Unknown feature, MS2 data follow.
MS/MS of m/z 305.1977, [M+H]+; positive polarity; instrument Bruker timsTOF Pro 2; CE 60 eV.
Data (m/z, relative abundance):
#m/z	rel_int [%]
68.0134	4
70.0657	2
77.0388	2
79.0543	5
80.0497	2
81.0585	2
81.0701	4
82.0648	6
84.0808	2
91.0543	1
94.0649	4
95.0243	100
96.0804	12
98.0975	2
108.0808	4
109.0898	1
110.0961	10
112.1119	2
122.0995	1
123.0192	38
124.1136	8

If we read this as [M+H]+, the neutral should be 305.1977 - 1.0073 = 304.1904 Da.
Candidates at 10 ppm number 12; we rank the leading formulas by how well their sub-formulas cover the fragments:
C16H24N4O2 +1.6 ppm, 99%
C11H25ClN8 +4.4 ppm, 96%
C9H21FN10O +6.7 ppm, 81%
We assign C16H24N4O2, which fits the MS/MS peaks best (+1.6 ppm; RDBE = 7).
So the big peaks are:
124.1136 C8H14N+, loss of C8H11N3O2
123.0192 C5H3N2O2+, loss of C11H22N2
110.0961 C7H12N+, loss of C9H13N3O2
96.0804 C6H10N+, loss of C10H15N3O2
95.0243 C4H3N2O+, loss of C12H22N2O
82.0648 C5H8N+, loss of C11H17N3O2
79.0543 C6H7+, loss of C10H18N4O2
Cleavage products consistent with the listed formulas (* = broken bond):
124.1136 *CCC1(C*)CCN(C)C1
123.0192 *Oc1cnc(C(*)=O)cn1
95.0243 *Oc1cnc(*)cn1
82.0648 *C1(*)CCN(C)C1
Record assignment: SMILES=CC(C)Oc1cnc(C(=O)N2CCC3(CCN(C)C3)C2)cn1; formula=C16H24N4O2
